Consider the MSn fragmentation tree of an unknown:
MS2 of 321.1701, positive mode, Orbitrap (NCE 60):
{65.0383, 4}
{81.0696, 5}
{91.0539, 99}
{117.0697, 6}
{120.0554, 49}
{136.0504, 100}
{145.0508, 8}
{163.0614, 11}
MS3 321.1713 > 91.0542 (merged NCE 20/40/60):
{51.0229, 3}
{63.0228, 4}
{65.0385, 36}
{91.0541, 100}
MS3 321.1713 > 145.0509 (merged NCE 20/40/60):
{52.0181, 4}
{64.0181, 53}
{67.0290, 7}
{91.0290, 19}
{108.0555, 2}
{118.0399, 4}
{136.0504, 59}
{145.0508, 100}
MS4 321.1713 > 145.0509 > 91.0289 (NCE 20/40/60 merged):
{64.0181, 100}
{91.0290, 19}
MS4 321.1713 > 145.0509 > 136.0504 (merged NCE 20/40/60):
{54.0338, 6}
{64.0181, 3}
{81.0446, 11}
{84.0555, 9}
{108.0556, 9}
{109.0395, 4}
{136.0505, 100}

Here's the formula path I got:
C19H21N4O+ -(C12H14N4O)-> C7H7+
C19H21N4O+ -(C12H16O)-> C7H5N4+ -(C2H2N2)-> C5H3N2+
{"adduct": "[M+H]+", "formula": "C19H20N4O", "smiles": "O=C(NCC1(Cc2ccccc2)CCC1)c1nccn2ccnc12"}
